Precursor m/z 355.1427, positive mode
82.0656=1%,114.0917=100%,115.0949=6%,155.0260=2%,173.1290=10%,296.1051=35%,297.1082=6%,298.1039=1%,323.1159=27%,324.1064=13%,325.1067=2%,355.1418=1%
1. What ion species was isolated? [M+H]+
2. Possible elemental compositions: C17H23ClN2O4 (+2.2 ppm), C15H25ClF2N2OS (+2.8 ppm), C13H21F3N4O2S (+4.8 ppm); 77 CHNOPSFCl formulas within 10 ppm
3. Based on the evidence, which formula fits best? C17H23ClN2O4
4. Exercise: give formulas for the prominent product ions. 323.1159 C16H20ClN2O3+; 296.1051 C15H19ClNO3+; 173.1290 C8H17N2O2+; 114.0917 C6H12NO+
5. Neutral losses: CH4O (methanol) to 323.1159
6. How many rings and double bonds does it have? 7
7. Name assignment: 1-[2-(2-chloro-3-methoxyphenyl)acetyl]-2-(methoxymethyl)-N-methylpyrrolidine-2-carboxamide
8. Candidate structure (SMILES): CNC(=O)C1(COC)CCCN1C(=O)Cc1cccc(OC)c1Cl
9. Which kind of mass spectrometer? Bruker timsTOF Pro 2
10. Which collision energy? 20 eV
11. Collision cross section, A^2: 179.8
